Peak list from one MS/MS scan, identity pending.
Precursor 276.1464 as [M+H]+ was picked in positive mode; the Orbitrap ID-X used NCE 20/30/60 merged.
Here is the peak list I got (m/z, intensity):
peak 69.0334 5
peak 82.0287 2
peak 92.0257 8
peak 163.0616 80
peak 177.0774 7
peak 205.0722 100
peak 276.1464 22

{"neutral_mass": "275.1382", "precursor_ion": "C13H18N5O2+", "fragments": "205.0722 C9H9N4O2+, 177.0774 C8H9N4O+, 163.0616 C7H7N4O+, 92.0257 C6H4O+, 69.0334 C4H5O+", "neutral_losses": "C4H9N (pyrrolidine) to 205.0722", "formula": "C13H17N5O2", "rdbe": "8", "groups": "amide; methoxy; pyrrolidine", "smiles": "COc1ccc2nnc(CCC(=O)N3CCCC3)n2n1"}
